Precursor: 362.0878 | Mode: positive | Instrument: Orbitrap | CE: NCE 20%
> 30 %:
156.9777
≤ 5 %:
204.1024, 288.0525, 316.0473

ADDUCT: [M+H]+
FORMULA: C18H19NO3S2
CLASS: Carboxylic acids and derivatives / Amino acids, peptides, and analogues
SMILES: CCOC(=O)C1Cc2ccccc2CN1C(=O)c1ccc(SC)s1
